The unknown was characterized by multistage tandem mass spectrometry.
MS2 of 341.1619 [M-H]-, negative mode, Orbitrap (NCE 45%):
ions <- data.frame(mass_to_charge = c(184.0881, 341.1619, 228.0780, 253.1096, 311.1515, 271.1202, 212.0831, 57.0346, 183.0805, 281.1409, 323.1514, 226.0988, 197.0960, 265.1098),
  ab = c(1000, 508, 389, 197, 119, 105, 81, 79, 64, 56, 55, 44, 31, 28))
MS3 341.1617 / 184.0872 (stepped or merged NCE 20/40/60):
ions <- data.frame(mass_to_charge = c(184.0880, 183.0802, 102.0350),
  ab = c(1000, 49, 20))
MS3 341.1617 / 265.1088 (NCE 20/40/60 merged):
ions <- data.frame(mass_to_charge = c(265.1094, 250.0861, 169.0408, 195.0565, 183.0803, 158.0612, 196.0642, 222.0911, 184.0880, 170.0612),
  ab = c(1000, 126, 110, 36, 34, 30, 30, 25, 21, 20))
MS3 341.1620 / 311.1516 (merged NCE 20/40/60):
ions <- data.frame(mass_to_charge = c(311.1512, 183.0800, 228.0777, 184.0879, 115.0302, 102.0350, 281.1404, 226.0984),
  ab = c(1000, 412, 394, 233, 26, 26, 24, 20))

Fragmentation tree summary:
C18H21N4O3-, minus C7H11NO3 gives C11H10N3-
C18H21N4O3-, minus C3H8O2 gives C15H13N4O-
C18H21N4O3-, minus CH2O gives C17H19N4O2-
{"formula": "C18H22N4O3", "smiles": "O=C(c1ccc(-c2n[nH]c(C3CC3)n2)cc1)N1CCOCC1CCO"}
